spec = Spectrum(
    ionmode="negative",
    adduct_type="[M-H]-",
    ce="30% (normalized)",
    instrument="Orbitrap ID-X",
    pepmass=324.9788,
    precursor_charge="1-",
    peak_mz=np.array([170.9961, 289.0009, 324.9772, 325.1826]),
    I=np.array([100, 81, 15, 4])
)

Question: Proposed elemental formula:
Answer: C13H8Cl2N2O4
Question: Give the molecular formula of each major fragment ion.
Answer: 289.0009 C13H6ClN2O4-, 170.9961 C6H4ClN2O2-
Question: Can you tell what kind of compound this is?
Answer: Benzenoids > Benzene and substituted derivatives > Anilides
Question: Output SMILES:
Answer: O=C(Nc1ccc([N+](=O)[O-])cc1Cl)c1cc(Cl)ccc1O
Question: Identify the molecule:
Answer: niclosamide
